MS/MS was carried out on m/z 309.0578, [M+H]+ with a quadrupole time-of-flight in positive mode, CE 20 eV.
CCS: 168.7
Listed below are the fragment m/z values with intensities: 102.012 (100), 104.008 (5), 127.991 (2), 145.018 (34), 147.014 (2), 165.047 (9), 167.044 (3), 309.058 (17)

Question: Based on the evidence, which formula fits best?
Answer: C13H13ClN4OS
Question: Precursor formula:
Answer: C13H14ClN4OS+
Question: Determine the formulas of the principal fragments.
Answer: 165.047 C10H10Cl+, 145.018 C3H5N4OS+, 102.012 C2H4N3S+
Question: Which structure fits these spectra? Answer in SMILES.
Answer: O=C(Nc1cnns1)NC1(c2ccc(Cl)cc2)CCC1
